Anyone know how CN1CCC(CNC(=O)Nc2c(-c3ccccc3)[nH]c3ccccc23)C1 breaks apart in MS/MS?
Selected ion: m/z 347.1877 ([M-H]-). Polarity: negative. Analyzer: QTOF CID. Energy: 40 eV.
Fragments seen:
{"data": [[205.0777,13,"C14H9N2-"],[206.0845,13,"C14H10N2-"],[207.0923,100,"C14H11N2-"],[233.0727,10,"C15H9N2O-"],[347.1886,8,"C21H23N4O-"]]}
Ion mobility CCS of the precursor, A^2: 184.0
